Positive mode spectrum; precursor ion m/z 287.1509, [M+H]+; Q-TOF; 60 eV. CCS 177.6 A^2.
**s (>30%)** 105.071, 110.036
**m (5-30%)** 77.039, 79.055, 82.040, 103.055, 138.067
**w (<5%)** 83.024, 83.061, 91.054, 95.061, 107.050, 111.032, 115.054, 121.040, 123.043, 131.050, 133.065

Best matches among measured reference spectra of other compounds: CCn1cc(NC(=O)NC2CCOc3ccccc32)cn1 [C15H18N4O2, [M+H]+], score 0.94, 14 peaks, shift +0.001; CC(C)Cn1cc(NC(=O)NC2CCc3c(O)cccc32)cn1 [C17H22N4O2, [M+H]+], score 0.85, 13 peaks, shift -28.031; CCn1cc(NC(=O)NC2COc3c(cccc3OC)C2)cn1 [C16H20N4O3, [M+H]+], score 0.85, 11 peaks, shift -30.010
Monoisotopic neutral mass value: 286.1430
Top-ranked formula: C15H18N4O2
Formula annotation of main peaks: 138.067 C6H8N3O+, 110.036 C4H4N3O+, 105.071 C8H9+, 103.055 C8H7+, 77.039 C6H5+
Output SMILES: c1cccc2c1OCC(NC(=O)Nc1cnn(CC)c1)C2
